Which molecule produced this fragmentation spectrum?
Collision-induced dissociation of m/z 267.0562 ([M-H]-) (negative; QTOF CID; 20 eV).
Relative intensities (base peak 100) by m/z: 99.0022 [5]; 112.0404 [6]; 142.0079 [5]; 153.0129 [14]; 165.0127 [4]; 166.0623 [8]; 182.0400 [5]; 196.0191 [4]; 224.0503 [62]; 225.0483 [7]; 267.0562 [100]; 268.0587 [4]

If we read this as [M-H]-, the neutral should be 267.0562 + 1.0073 = 268.0635 Da.
formula_candidates=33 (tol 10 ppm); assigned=C10H12N4O3S; error=+1.7 ppm; rdbe=7
Peak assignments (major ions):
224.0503 C9H10N3O2S-, loss of isocyanic acid (CHNO)
182.0400 C7H8N3OS-, loss of C3H3NO2
153.0129 C6H5N2OS-, loss of C4H6N2O2
112.0404 C5H6NO2-, loss of C5H5N3OS
99.0022 C3H3N2S-, loss of C7H8N2O3
Pieces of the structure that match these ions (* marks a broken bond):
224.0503 *c1csc(NC(=O)C2CN(C(C)=O)C2)n1
182.0400 *c1csc(NC(=O)C2CN(*)C2)n1
112.0404 *C(=O)C1CN(C(*)=O)C1
99.0022 *Nc1nc(*)cs1
The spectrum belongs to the C10H12N4O3S compound CC(=O)N1CC(C(=O)Nc2nc(C(N)=O)cs2)C1.
